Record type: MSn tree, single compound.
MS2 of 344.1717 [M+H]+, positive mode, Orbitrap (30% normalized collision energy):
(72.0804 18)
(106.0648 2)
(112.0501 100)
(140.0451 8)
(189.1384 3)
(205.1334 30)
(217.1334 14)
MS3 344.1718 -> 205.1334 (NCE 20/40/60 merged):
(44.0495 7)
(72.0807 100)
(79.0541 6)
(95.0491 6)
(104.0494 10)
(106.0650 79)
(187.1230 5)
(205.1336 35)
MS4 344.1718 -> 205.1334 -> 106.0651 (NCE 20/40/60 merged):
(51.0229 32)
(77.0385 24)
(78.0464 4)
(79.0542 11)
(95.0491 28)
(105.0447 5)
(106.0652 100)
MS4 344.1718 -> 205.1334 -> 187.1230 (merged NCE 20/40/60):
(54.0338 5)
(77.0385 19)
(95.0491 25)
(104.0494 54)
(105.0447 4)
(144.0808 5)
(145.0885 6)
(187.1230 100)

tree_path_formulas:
C17H22N5O3+ -(C5H5N3O2)-> C12H17N2O+ -(C5H9NO)-> C7H8N+
C17H22N5O3+ -(C5H5N3O2)-> C12H17N2O+ -(H2O)-> C12H15N2+
Formula: C17H21N5O3
Smiles: CCN(C(=O)Cn1ncn(C)c1=O)C1CCN(c2ccccc2)C1=O
